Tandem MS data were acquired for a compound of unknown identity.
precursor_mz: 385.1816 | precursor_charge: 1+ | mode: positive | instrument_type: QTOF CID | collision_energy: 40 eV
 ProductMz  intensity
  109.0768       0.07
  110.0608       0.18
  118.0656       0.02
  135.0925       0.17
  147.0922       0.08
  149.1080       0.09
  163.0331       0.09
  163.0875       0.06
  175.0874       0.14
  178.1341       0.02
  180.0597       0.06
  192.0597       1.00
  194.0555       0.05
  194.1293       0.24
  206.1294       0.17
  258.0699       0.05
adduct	[M+H]+
formula	C19H24N6OS
smiles	n1c(CC)nc(NCC2CC(=O)N(C)C2c2cnn(C)c2C)c2ccsc12
